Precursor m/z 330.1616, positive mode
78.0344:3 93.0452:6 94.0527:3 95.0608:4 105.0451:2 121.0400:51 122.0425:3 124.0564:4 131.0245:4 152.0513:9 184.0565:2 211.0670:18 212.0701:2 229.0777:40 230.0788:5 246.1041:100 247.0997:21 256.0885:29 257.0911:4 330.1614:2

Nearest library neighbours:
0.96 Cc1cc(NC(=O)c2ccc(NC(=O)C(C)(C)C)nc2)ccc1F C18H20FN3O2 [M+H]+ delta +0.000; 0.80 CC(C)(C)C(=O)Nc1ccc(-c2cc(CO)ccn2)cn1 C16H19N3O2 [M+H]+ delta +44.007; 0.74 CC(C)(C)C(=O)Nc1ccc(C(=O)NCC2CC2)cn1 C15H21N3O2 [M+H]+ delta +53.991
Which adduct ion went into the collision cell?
[M+H]+
Suggest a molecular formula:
C18H20FN3O2
Can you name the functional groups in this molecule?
amide; benzene ring; pyridine; aryl fluoride
Structure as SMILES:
Cc1ccc(F)cc1NC(=O)c1ccc(NC(=O)C(C)(C)C)nc1
Name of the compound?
6-(2,2-dimethylpropanamido)-N-(5-fluoro-2-methylphenyl)pyridine-3-carboxamide
Instrument:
Bruker timsTOF Pro 2
Energy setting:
40 eV
Collision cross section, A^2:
186.9
